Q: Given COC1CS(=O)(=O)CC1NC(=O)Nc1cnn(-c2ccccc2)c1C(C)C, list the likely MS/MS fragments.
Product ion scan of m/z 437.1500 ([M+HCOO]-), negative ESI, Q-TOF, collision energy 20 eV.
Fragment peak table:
84.045 (3), 132.012 (18), 164.039 (34), 243.125 (38), 295.156 (12), 311.152 (2), 327.182 (9), 359.118 (29), 391.144 (100)
CCS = 207.9
